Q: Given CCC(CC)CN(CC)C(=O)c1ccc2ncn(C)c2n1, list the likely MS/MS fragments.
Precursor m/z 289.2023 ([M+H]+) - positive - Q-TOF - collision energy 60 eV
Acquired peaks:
# HIGH [>30%]
132.056 [C7H6N3+], 133.064
# MID [5-30%]
134.071 [C7H8N3+], 160.087, 105.045, 93.045, 106.052
# LOW [<5%]
189.077 [C9H9N4O+], 177.078 [C8H9N4O+], 107.061, 79.042, 117.033
Collision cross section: 178.4
